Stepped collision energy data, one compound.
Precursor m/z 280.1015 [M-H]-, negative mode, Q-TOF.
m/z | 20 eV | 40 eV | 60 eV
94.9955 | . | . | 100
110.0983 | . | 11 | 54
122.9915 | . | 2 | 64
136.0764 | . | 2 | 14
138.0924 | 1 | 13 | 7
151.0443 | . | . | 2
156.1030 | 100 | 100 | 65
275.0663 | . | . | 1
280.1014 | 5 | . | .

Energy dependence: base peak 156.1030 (C8H14NO2-) at low CE -> 94.9955 (C5H3S-) at high CE.
Formula: C14H19NO3S
Name: 3-{1-[2-(thiophen-3-yl)acetyl]piperidin-2-yl}propanoic acid
Smiles: N1(C(=O)Cc2ccsc2)CCCCC1CCC(=O)O
